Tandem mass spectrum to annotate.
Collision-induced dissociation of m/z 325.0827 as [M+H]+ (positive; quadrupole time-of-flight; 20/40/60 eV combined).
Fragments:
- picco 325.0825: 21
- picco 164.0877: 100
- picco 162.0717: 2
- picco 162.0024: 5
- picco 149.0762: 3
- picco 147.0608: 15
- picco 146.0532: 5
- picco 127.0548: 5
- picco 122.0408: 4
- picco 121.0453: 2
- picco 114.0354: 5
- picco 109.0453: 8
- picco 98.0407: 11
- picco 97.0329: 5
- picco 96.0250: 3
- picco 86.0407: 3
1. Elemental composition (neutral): C15H14F2N2O2S
2. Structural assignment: O=S(=O)(c1cncc(F)c1)N1CCCC1c1cccc(F)c1
